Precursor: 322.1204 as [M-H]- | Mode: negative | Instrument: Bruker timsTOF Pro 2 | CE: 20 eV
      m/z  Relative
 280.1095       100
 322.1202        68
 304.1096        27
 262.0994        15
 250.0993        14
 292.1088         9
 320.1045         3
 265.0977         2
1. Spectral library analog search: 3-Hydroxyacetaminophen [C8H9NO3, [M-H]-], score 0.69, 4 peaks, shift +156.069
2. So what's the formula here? C18H17N3O3
3. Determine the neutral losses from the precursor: H2O (water) to 304.1096
4. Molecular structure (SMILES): Cc1nc(-c2cccc(C(=O)NCc3ccccc3CO)c2)no1
